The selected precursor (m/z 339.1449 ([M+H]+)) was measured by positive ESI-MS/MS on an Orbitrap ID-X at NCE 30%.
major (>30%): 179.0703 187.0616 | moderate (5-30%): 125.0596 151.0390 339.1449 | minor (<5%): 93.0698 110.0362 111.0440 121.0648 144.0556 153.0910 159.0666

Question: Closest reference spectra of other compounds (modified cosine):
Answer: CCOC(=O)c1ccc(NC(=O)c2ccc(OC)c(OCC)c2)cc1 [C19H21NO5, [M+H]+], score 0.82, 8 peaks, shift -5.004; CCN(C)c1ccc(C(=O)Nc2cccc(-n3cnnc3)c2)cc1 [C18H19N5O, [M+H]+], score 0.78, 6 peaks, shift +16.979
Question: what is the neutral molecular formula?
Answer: C18H18N4O3
Question: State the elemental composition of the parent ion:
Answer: C18H19N4O3+
Question: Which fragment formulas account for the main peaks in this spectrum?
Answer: 187.0616 C9H7N4O+, 179.0703 C10H11O3+, 153.0910 C9H13O2+, 151.0390 C8H7O3+, 125.0596 C7H9O2+
Question: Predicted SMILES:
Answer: CCOc1ccc(C(=O)Nc2cccc(-c3ncn[nH]3)c2)cc1OC
